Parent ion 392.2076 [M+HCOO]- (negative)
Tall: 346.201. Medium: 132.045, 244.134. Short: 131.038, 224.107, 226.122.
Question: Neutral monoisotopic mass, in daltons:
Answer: 347.2097
Question: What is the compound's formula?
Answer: C20H29NO4
Question: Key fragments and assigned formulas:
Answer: 346.201 C20H28NO4-, 244.134 C15H18NO2-, 132.045 C8H6NO-, 131.038 C8H5NO-
Question: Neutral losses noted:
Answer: CH2O2 (formic acid from the adduct) to 346.201
Question: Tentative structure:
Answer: O=C(NCC1CCCC(O)C1)c1ccccc1COC1CCOCC1
Question: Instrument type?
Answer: Bruker timsTOF Pro 2
Question: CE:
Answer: stepped 20/40/60 eV
Question: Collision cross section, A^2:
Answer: 205.1
